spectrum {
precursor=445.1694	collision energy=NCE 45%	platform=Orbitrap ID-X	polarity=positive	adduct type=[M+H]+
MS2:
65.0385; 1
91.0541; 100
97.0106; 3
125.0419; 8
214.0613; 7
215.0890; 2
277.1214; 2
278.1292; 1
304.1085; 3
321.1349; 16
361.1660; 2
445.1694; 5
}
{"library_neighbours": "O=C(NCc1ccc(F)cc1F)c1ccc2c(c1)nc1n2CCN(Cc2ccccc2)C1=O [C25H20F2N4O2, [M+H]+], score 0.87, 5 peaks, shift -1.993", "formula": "C25H24N4O2S", "fragments": "321.1349 C18H17N4O2+, 214.0613 C11H8N3O2+, 125.0419 C7H9S+, 97.0106 C5H5S+, 91.0541 C7H7+", "smiles": "CCC(NC(=O)c1ccc2c(c1)nc1n2CCN(Cc2ccccc2)C1=O)c1cccs1"}
